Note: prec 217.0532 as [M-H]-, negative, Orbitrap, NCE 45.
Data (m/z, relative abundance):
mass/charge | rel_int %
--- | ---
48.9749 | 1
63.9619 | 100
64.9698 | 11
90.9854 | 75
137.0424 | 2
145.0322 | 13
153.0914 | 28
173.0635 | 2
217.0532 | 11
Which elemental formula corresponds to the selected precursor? C9H13O4S-
Which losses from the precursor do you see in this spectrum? O2S (sulfur dioxide) to 153.0914
Based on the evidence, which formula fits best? C9H14O4S
Molecular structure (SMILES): CC1(C(=O)O)CC2CCC(C1)S2(=O)=O
